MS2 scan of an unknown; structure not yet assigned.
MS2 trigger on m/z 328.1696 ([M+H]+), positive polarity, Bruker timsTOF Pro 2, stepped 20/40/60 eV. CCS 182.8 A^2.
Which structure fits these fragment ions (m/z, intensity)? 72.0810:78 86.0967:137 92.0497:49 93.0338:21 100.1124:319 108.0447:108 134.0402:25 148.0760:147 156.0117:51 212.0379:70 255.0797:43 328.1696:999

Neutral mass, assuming [M+H]+: 328.1696 - 1.0073 = 327.1623 Da.
Taking C15H25N3O3S from the 35 candidates at 10 ppm (+2.0 ppm error, RDBE 5).
Which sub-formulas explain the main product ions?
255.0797 C11H15N2O3S+, loss of diethylamine (C4H11N)
212.0379 C9H10NO3S+, loss of C6H16N2
156.0117 C6H6NO2S+, loss of C9H20N2O
148.0760 C9H10NO+, loss of C6H16N2O2S
100.1124 C6H14N+, loss of C9H12N2O3S
92.0497 C6H6N+, loss of C9H20N2O3S
86.0967 C5H12N+, loss of C10H14N2O3S
72.0810 C4H10N+, loss of C11H16N2O3S
Substructure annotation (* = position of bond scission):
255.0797 *CCNS(=O)(=O)c1ccc(NC(=O)CC)cc1
212.0379 *S(=O)(=O)c1ccc(NC(=O)CC)cc1
148.0760 *c1ccc(NC(=O)CC)cc1
100.1124 *CCN(CC)CC
Hence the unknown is CCC(=O)Nc1ccc(S(=O)(=O)NCCN(CC)CC)cc1, corresponding to C15H25N3O3S.
